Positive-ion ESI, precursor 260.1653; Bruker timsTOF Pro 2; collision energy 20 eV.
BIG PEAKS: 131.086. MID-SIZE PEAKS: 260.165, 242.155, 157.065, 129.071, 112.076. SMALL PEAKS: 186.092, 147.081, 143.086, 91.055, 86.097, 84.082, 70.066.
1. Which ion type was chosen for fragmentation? [M+H]+
2. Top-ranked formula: C16H21NO2
3. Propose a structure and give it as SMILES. C=CCCCNC(=O)C1(O)CCc2ccccc2C1
